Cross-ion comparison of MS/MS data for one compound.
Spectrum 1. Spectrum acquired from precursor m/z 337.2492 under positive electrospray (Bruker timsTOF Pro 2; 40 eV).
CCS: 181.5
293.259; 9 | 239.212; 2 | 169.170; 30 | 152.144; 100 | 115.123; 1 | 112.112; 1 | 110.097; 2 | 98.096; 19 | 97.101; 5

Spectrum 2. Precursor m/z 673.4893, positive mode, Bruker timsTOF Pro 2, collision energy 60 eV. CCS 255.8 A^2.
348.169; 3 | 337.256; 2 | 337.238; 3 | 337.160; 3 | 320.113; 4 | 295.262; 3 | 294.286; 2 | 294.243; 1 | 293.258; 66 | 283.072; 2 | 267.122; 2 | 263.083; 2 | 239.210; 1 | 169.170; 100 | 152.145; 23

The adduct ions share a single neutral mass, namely 336.2419 from 337.2492 as [M+H]+, 336.2410 from 673.4893 as [2M+H]+.
Neutral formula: C19H32N2O3. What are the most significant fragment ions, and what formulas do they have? from the [M+H]+ precursor, 293.259 C18H33N2O+; 169.170 C10H21N2+; 152.144 C10H18N+; 98.096 C6H12N+; 97.101 C7H13+. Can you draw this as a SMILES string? O=C(O)C1(C(=O)NCC2CCN(CC3CC3)CC2)CCCCCC1.
